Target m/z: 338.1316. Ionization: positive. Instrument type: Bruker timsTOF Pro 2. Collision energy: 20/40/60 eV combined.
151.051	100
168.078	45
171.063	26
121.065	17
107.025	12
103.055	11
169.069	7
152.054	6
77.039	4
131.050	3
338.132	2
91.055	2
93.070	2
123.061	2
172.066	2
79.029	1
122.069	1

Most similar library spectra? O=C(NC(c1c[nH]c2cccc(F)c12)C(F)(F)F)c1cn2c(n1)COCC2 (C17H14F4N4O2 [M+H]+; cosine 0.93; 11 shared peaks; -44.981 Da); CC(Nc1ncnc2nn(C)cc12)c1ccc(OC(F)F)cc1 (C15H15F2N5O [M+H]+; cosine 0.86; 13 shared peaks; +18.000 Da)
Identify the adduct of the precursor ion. [M+H]+
Possible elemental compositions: C16H17F2N3O3 (+1.6 ppm), C11H21ClFN7S (-2.5 ppm), C14H14F3N7 (-5.8 ppm), C11H20FN5O4S (+6.9 ppm); 60 CHNOPSFCl formulas within 10 ppm
What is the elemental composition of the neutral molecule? C16H17F2N3O3
Key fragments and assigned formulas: 171.063 C9H9F2O+; 107.025 C5H3N2O+; 77.039 C6H5+
Any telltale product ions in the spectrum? 77.039 = phenyl
Molecular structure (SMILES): CC(NC(=O)c1cn2c(n1)COCC2)c1cccc(OC(F)F)c1
Any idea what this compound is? N-{1-[3-(difluoromethoxy)phenyl]ethyl}-5H,6H,8H-imidazo[2,1-c][1,4]oxazine-2-carboxamide
